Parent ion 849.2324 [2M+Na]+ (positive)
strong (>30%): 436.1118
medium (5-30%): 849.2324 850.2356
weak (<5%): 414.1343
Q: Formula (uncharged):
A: C19H14F3N7O
Q: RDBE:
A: 15
Q: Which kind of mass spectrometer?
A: Bruker timsTOF Pro 2
Q: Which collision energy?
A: 20 eV
Q: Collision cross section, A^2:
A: 281.4
